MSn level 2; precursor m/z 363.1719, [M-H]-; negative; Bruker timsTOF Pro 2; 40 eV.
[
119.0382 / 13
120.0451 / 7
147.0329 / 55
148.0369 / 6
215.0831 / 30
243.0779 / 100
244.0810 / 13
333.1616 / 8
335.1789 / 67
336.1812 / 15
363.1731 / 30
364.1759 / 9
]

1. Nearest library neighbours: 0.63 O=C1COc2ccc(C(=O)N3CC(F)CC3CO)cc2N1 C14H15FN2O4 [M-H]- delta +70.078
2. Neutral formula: C22H24N2O3
3. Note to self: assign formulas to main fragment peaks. 335.1789 C21H23N2O2-; 243.0779 C13H11N2O3-; 215.0831 C12H11N2O2-; 147.0329 C8H5NO2-; 119.0382 C7H5NO-
4. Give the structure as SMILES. CCC(c1ccccc1)C1CCCN1C(=O)c1ccc2c(c1)NC(=O)CO2
